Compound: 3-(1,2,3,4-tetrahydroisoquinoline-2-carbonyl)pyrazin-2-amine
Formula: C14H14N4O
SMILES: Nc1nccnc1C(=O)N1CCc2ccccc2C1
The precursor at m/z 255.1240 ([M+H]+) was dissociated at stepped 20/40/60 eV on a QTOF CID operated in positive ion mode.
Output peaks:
intense: 94.0407 [C4H4N3+] 96.0563 [C4H6N3+] 122.0356 [C5H4N3O+] 132.0816 [C9H10N+] 134.0971 [C9H12N+] 255.1239 [C14H15N4O+] | moderate: 67.0294 69.0452 91.0545 [C7H7+] 105.0707 [C8H9+] 115.0550 [C9H7+] 117.0578 [C8H7N+] 117.0705 [C9H9+] 124.0513 [C5H6N3O+] | faint: 151.0623 [C6H7N4O+]
